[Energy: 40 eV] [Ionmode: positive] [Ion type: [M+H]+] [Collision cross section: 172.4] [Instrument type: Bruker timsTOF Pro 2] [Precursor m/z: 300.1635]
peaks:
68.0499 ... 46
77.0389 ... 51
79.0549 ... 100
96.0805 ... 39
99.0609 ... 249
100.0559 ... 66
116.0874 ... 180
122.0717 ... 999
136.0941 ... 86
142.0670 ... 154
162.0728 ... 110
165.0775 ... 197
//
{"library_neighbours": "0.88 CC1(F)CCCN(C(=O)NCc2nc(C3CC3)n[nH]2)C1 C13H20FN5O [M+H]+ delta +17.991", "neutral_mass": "299.1558", "candidate_formulas": "C13H19F2N5O (+1.5 ppm), C15H25NO3S (+2.4 ppm), C12H23F2NO5 (+6.0 ppm), C14H28Cl2FN (-6.9 ppm); 19 CHNOPSFCl formulas within 10 ppm", "formula": "C13H19F2N5O", "fragments": "165.0775 C7H9N4O+; 142.0670 C7H9FNO+; 122.0717 C6H8N3+; 116.0874 C6H11FN+; 99.0609 C6H8F+", "smiles": "CC1CN(C(=O)NCc2nc(C3CC3)n[nH]2)CCC1(F)F"}
